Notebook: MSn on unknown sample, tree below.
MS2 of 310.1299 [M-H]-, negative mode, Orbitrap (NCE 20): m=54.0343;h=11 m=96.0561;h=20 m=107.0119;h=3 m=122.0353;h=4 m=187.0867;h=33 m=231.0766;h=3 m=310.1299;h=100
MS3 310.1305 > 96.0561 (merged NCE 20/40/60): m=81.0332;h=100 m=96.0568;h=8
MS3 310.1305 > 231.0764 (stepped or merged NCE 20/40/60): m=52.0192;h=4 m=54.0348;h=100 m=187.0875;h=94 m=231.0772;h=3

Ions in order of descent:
C16H16N5O2- -(C12H10N2O2)-> C4H6N3-
1. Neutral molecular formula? C16H17N5O2
2. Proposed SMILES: COc1ccc(-c2cc(C(=O)Nc3cnn(C)c3)n(C)n2)cc1
3. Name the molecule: 3-(4-methoxyphenyl)-1-methyl-N-(1-methyl-1H-pyrazol-4-yl)-1H-pyrazole-5-carboxamide
